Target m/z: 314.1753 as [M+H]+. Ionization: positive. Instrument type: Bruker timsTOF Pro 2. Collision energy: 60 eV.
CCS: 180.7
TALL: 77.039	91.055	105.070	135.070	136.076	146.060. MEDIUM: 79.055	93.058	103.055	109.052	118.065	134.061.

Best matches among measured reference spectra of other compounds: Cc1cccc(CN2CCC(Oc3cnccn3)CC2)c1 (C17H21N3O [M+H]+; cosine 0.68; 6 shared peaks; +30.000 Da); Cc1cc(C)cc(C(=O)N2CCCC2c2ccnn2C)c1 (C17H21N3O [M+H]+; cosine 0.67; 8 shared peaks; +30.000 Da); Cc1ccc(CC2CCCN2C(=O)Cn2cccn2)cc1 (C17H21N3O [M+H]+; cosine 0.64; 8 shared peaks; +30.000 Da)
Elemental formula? C19H23NO3
Annotated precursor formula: C19H24NO3+
Groups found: amide; phenol; benzene ring
Deduced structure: CCc1cc(O)ccc1NC(=O)CCOc1ccc(C)cc1C
Which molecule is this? 3-(2,4-dimethylphenoxy)-N-(2-ethyl-4-hydroxyphenyl)propanamide
